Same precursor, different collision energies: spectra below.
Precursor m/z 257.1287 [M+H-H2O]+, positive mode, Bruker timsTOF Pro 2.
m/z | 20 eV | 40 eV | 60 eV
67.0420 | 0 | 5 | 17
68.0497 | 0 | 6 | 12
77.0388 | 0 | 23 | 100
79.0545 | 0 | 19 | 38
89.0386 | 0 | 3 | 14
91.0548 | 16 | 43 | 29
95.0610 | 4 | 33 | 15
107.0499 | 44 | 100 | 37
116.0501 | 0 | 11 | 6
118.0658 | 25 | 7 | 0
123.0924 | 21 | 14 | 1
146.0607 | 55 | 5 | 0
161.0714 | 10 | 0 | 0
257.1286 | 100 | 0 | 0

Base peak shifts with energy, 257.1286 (C15H17N2O2+) first, then 77.0388 (C6H5+) at the top of the ramp.
{"formula": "C15H18N2O3", "smiles": "OCc1ccccc1OCc1nc(C2CCCC2)no1", "name": "{2-[(3-cyclopentyl-1,2,4-oxadiazol-5-yl)methoxy]phenyl}methanol"}
